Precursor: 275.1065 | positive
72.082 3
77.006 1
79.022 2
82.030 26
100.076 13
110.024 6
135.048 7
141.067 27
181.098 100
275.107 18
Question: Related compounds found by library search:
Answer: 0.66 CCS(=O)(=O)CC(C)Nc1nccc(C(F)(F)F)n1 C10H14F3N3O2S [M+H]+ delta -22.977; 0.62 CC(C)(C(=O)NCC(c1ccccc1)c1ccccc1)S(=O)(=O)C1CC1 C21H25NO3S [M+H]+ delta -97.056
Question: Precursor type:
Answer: [M+H]+
Question: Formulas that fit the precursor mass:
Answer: C11H18N2O4S (+1.8 ppm), C6H13F3N6O3 (-3.3 ppm), C13H20Cl2N2 (-4.1 ppm), C8H16F2N2O6 (+5.8 ppm), C15H10N6 (+9.2 ppm); 37 CHNOPSFCl formulas within 10 ppm
Question: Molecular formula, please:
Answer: C11H18N2O4S
Question: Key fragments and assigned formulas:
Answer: 181.098 C9H13N2O2+; 141.067 C6H9N2O2+; 135.048 C5H11O2S+; 110.024 C5H4NO2+; 100.076 C5H10NO+; 82.030 C4H4NO+
Question: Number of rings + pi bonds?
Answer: 4
Question: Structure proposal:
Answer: CCS(=O)(=O)CC(C)N(C)C(=O)c1cc(C)no1
Question: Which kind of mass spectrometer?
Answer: Bruker timsTOF Pro 2
Question: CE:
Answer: stepped 20/40/60 eV
Question: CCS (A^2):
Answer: 155.8
